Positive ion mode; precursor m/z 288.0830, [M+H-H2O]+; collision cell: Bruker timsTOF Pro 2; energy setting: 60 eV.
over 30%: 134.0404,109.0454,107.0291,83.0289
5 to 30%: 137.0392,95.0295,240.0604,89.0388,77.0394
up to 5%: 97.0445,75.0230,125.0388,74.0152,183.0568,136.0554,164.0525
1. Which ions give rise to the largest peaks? 137.0392 C8H6FO+, 134.0404 C8H5FN+, 109.0454 C7H6F+, 107.0291 C7H4F+, 95.0295 C6H4F+
2. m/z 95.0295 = C6H4F+
3. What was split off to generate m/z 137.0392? C8H6FNO
4. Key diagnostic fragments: 109.0454 = fluorobenzyl
5. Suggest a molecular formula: C16H13F2NO3
6. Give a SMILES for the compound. c1c(F)cc(CO)c(OCc2cc(F)ccc2C#N)c1CO
7. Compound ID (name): 4-fluoro-2-{[4-fluoro-2,6-bis(hydroxymethyl)phenoxy]methyl}benzonitrile
